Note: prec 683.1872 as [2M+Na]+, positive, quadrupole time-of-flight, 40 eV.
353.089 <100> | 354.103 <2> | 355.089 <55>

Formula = C15H15ClN6O
